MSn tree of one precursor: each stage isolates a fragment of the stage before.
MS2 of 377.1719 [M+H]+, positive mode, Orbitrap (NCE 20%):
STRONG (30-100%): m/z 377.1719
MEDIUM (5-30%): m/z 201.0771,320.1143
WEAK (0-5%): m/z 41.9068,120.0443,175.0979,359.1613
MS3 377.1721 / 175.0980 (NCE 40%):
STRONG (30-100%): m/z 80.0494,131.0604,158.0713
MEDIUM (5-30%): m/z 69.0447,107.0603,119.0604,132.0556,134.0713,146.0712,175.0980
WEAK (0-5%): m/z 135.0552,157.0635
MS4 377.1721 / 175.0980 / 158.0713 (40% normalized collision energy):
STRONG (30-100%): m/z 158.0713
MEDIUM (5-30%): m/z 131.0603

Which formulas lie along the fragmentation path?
C20H21N6O2+, minus C11H10N2O2 gives C9H11N4+, minus H3N gives C9H8N3+
Determine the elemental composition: C20H20N6O2. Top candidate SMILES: O=C(NCc1cccnc1-n1ccnc1)Nc1cccc(C(=O)NC2CC2)c1.
